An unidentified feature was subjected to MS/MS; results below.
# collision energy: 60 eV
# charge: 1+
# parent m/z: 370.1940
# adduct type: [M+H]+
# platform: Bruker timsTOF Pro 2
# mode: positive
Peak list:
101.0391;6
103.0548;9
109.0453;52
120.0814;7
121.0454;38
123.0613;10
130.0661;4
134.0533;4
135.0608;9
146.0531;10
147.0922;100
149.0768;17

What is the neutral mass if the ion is [M+H]+? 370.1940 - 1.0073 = 369.1867 Da.
49 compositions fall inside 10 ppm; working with C21H24FN3O2 (+4.0 ppm; RDBE 11).
Product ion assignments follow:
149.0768 C10H10F+, loss of C11H15N3O2
147.0922 C9H11N2+, loss of C12H14FNO2
146.0531 C10H7F+, loss of C11H18N3O2
135.0608 C9H8F+, loss of C12H17N3O2
123.0613 C8H8F+, loss of C13H17N3O2
121.0454 C8H6F+, loss of C13H19N3O2
109.0453 C7H6F+, loss of C14H19N3O2; fluorobenzyl
Explained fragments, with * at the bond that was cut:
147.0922 *c1cc(N2CCCC2)ccn1
Name: N-[4-(4-fluorophenyl)oxan-4-yl]-4-(pyrrolidin-1-yl)pyridine-2-carboxamide; Formula: C21H24FN3O2; SMILES: C1CCCN1c1ccnc(C(=O)NC2(c3ccc(F)cc3)CCOCC2)c1
